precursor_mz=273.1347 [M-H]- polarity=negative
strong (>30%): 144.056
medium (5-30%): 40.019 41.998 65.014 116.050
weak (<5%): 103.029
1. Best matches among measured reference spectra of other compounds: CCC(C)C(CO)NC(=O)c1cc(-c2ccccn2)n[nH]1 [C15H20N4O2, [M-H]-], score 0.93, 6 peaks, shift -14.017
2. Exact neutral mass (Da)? 274.1430
3. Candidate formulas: C13H22O6 (+1.2 ppm), C11H22ClF3N2 (-1.4 ppm), C14H26OS2 (-1.9 ppm), C14H18N4O2 (-3.6 ppm); 7 CHNOPSFCl formulas within 5 ppm
4. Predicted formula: C14H18N4O2
5. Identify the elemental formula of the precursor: C14H17N4O2-
6. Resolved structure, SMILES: C(CO)(NC(=O)c1cc(-c2ccncc2)n[nH]1)C(C)C
7. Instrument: Orbitrap ID-X
8. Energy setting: 60% (normalized)
